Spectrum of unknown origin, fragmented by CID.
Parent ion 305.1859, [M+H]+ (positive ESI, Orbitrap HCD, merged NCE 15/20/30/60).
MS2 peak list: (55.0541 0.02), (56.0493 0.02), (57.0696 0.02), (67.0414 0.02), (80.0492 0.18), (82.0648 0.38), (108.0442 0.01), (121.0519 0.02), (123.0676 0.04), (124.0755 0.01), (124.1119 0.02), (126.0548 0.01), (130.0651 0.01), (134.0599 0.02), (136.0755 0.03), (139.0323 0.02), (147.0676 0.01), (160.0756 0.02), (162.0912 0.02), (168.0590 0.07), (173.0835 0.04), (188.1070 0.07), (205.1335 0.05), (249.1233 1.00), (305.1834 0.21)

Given [M+H]+, one obtains M = 305.1859 - 1.0073 = 304.1786 Da.
Within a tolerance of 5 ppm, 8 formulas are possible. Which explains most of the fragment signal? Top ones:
C17H24N2O3 -0.2 ppm, 95%
C15H26F2N2S +0.5 ppm, 79%
C10H24N8OS -2.5 ppm, 88%
C10H21FN8O2 +4.8 ppm, 45%
m/z 188.1070 unexplained by C10H24N8OS; explained by C17H24N2O3 as C12H14NO+.
C17H24N2O3 accounts for the largest share of fragment intensity and is selected (-0.2 ppm, RDBE 7).
How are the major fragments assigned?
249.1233 C13H17N2O3+, loss of butene (C4H8)
205.1335 C12H17N2O+, loss of C5H8O2 (Boc group as isobutene + CO2)
188.1070 C12H14NO+, loss of C5H11NO2
173.0835 C11H11NO+, loss of C6H14NO2
136.0755 C8H10NO+, loss of C9H15NO2
123.0676 C7H9NO+, loss of C10H16NO2
82.0648 C5H8N+, loss of C12H17NO3
80.0492 C5H6N+, loss of C12H19NO3
Structural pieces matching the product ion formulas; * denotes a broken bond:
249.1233 *OC(=O)N1CC2CC1CN2c1ccccc1OC
205.1335 *N1CC2CC1CN2c1ccccc1OC
188.1070 *CC1CC(*)CN1c1ccccc1OC
173.0835 *C1CC(*)N(c2ccccc2OC)C1
Final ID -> C1C2CC(CN2C(=O)OC(C)(C)C)N1c1ccccc1OC | C17H24N2O3
